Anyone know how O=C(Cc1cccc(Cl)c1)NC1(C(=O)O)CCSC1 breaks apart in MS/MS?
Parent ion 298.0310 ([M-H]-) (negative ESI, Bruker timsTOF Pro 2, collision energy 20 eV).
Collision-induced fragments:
mass  Abund
102.038  96
125.017  307
146.028  959
150.996  81
208.053  999
220.053  28
254.040  57
298.031  99
Ion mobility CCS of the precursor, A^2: 172.1
